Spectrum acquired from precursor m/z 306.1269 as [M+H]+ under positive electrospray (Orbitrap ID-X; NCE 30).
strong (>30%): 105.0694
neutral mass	305.1198
precursor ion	C15H20N3O2S+
fragments	105.0694 C8H9+
formula	C15H19N3O2S
smiles	Cc1ccccc1CSc1n[nH]c(=O)n1CC1CCCO1
